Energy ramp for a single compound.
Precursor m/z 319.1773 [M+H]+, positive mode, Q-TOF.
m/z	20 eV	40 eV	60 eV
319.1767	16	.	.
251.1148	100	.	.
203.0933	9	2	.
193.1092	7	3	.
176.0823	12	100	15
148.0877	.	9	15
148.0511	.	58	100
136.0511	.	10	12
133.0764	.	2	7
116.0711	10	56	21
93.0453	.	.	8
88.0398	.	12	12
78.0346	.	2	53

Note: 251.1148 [C11H15N4O3+] is the top peak at low CE, replaced by 148.0511 [C7H6N3O+] once the energy is high.
1. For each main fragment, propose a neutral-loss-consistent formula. 251.1148 C11H15N4O3+; 176.0823 C9H10N3O+; 148.0877 C8H10N3+; 148.0511 C7H6N3O+; 136.0511 C6H6N3O+; 116.0711 C5H10NO2+; 88.0398 C3H6NO2+; 78.0346 C5H4N+
2. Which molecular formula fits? C16H22N4O3
3. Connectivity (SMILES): O=C(COC1CCCC1)NCCCn1nc2ccccn2c1=O
